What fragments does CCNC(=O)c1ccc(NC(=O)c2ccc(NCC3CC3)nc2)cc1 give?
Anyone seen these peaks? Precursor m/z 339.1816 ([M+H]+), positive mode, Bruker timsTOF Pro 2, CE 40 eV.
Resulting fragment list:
strong (30-100%): m/z 121.040 [C6H5N2O+], 120.045 [C7H6NO+], 175.088 [C10H11N2O+]
medium (5-30%): m/z 133.040 [C7H5N2O+], 240.078 [C13H10N3O2+], 252.077 [C14H10N3O2+]
weak (0-5%): m/z 93.046 [C5H5N2+], 214.098 [C12H12N3O+], 148.075 [C9H10NO+], 165.102 [C9H13N2O+]
Ion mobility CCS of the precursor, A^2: 191.7
